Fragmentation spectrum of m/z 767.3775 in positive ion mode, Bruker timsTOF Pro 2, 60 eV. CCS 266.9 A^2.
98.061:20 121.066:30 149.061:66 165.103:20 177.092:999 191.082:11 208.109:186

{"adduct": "[2M+H]+", "formula": "C21H25N3O4", "precursor_ion": "C42H51N6O8+", "fragments": "208.109 C10H14N3O2+, 177.092 C11H13O2+, 149.061 C9H9O2+", "groups": "amide; benzene ring; pyrrolidine", "smiles": "CCOc1ccc2c(c1)C(NC(=O)c1c[nH]c(C(=O)N3CCCC3)c1)CCO2"}
